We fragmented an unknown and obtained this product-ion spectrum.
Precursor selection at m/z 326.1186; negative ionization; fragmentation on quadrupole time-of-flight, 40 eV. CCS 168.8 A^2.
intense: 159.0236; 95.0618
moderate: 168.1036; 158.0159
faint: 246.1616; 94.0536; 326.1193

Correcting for [M-H]-, the parent compound comes out at 326.1186 + 1.0073 = 327.1259 Da.
formula_candidates=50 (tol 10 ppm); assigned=C14H21N3O4S; error=+1.8 ppm; rdbe=6
MS2 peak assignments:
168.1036 C9H14NO2-, loss of C5H6N2O2S
159.0236 C5H7N2O2S-, loss of C9H13NO2
158.0159 C5H6N2O2S-, loss of C9H14NO2
95.0618 C5H7N2-, loss of C9H13NO4S
94.0536 C5H6N2-, loss of C9H14NO4S
Substructures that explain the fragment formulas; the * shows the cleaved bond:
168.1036 *N1C(C(=O)O)CC2CCCCC21
159.0236 *S(=O)(=O)c1c(C)n[nH]c1C
158.0159 *S(=O)(=O)c1c(C)n[nH]c1C
95.0618 *c1c(C)n[nH]c1C
The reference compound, S(=O)(=O)(c1c(C)n[nH]c1C)N1C(C(=O)O)CC2CCCCC21, has the formula C14H21N3O4S.
